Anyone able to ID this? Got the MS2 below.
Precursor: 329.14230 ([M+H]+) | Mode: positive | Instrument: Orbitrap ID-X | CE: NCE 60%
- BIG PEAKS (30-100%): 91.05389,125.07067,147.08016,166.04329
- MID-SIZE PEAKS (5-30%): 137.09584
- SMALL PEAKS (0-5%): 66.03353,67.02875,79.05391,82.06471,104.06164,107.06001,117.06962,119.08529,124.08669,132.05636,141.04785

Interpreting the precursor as [M+H]+ gives M = 329.14230 - 1.0073, i.e. 328.1350 Da.
Elemental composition C17H20N4OS (-2.3 ppm, RDBE 10), picked from 25 formulas within 5 ppm.
Diagnostic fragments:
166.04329 C7H8N3S+, loss of C10H13NO
147.08016 C10H11O+, loss of C7H10N4S
124.08669 C6H10N3+, loss of C11H11NOS
117.06962 C9H9+, loss of C8H12N4OS
107.06001 C6H7N2+, loss of C11H14N2OS
91.05389 C7H7+, loss of C10H14N4OS; benzyl/tropylium
Assign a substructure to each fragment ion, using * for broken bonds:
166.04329 *C(=S)Nc1nc(C)cc(C)n1
147.08016 *C(=O)c1ccc(C(C)C)cc1
124.08669 *Nc1nc(C)cc(C)n1
117.06962 *c1ccc(C(C)C)cc1
Structure: Cc1cc(C)nc(NC(=S)NC(=O)c2ccc(C(C)C)cc2)n1 (C17H20N4OS).
